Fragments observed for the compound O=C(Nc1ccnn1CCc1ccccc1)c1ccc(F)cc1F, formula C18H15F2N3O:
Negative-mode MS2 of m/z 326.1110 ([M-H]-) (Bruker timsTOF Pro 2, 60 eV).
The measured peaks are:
65.016 / 9
73.009 / 17
93.016 / 100
108.021 / 12
113.022 / 11
182.036 / 3
202.042 / 3
